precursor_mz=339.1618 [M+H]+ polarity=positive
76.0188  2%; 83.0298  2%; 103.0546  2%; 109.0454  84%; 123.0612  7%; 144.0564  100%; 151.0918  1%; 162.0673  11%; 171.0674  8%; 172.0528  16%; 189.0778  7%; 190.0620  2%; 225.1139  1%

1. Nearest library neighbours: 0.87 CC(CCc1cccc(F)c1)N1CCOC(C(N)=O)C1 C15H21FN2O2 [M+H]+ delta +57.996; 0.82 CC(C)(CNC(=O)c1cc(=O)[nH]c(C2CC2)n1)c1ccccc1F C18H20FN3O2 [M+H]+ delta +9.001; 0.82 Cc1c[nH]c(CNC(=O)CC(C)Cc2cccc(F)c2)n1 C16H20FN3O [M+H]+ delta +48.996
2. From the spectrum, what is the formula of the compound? C19H19FN4O
3. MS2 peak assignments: 189.0778 C9H9N4O+, 172.0528 C9H6N3O+, 123.0612 C8H8F+, 109.0454 C7H6F+
4. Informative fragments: 109.0454 = fluorobenzyl
5. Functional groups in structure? amide; benzene ring; pyridine; pyrazole; aryl fluoride
6. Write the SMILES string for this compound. CC(C)(CNC(=O)c1cc(-n2cccn2)ccn1)c1ccc(F)cc1
7. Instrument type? Bruker timsTOF Pro 2
8. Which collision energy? 40 eV
9. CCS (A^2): 178.7
